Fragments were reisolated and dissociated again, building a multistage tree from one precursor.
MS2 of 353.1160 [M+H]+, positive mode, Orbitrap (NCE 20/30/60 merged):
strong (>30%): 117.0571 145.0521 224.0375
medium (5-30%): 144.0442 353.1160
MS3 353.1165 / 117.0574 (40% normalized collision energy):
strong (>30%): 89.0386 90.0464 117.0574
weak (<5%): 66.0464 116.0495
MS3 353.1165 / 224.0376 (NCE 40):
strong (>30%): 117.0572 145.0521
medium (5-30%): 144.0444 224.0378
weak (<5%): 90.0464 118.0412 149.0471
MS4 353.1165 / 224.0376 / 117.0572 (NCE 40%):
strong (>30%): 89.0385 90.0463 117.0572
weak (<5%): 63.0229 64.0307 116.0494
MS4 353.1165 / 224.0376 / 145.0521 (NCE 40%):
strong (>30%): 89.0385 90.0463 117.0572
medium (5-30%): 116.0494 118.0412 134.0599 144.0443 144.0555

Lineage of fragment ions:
C16H21N2O5S+, minus C8H14NO5S gives C8H7N+
C16H21N2O5S+, minus C6H11NO2 gives C10H10NO3S+, minus C2H3O3S gives C8H7N+
C16H21N2O5S+, minus C6H11NO2 gives C10H10NO3S+, minus CH3O2S gives C9H7NO+
Best-fit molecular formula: C16H20N2O5S. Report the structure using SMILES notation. CS(=O)(=O)N1CCc2cc(C(=O)N3CCCC(C(=O)O)C3)ccc21.
